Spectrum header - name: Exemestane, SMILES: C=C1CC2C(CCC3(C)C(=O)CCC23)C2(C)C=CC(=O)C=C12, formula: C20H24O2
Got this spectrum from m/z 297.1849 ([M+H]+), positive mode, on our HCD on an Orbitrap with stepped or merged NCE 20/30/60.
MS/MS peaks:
121.1008 ... 100 [C9H13+]
149.0957 ... 95 [C10H13O+]
93.0695 ... 72 [C7H9+]
297.1847 ... 69 [C20H25O2+]
91.0538 ... 62 [C7H7+]
79.0538 ... 60 [C6H7+]
105.0694 ... 54 [C8H9+]
121.0644 ... 50 [C8H9O+]
279.1740 ... 47 [C20H23O+]
107.0851 ... 29 [C8H11+]
145.1008 ... 26 [C11H13+]
135.0800 ... 25 [C9H11O+]
147.0801 ... 22 [C10H11O+]
95.0487 ... 20 [C6H7O+]
185.0958 ... 18 [C13H13O+]
131.0851 ... 18 [C10H11+]
55.0539 ... 17 [C4H7+]
119.0851 ... 15 [C9H11+]
171.1165 ... 13 [C13H15+]
